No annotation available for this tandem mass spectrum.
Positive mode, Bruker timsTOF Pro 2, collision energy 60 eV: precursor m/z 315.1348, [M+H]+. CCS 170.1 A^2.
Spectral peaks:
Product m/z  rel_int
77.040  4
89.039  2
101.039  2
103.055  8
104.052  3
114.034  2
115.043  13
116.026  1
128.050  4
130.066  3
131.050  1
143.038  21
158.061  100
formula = C17H18N2O4
groups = carboxylic acid; amide; methoxy; benzene ring; pyridine; piperidine
smiles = COc1ccc2nc(C(=O)N3CCCC(C(=O)O)C3)ccc2c1
